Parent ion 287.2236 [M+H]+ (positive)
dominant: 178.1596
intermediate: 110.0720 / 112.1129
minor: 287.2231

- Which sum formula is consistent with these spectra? C17H26N4
- Structure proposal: CC(C)C(NCC1CC2C=CC1C2)c1nnc2n1CCC2
- Which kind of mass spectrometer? Bruker timsTOF Pro 2
- CE: 20 eV
- Collision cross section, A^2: 175.3
